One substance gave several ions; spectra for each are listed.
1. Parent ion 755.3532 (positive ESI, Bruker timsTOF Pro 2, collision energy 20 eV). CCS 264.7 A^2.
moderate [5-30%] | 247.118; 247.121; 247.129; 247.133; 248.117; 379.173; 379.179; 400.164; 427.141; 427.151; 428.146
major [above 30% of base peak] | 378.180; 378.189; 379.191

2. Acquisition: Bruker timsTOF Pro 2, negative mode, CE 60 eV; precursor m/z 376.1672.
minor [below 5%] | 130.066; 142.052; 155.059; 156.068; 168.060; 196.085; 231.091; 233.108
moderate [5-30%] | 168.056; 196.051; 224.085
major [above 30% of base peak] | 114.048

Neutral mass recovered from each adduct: 377.1730 from 755.3532 as [2M+H]+; 377.1745 from 376.1672 as [M-H]-.
Formula: C22H23N3O3
Fragments: from the [M-H]- precursor, 224.085 C13H10N3O-; 168.056 C10H6N3-; 142.052 C6H8NO3-
Smiles: O=C(O)C1(CNCc2cn(Cc3ccccc3)nc2-c2ccccc2)COC1
